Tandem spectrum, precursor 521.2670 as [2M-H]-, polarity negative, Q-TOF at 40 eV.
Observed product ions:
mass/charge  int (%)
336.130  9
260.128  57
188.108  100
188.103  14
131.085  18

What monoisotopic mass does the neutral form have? 261.1365. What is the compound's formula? C15H19NO3. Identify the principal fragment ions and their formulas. 260.128 C15H18NO3-, 188.108 C12H14NO-, 131.085 C10H11-. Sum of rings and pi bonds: 7. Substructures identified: carboxylic acid, amide, benzene ring. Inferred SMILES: Cc1ccccc1C1(C(=O)N(C)CCC(=O)O)CC1. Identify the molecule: 3-{N-methyl-1-[1-(2-methylphenyl)cyclopropyl]formamido}propanoic acid.
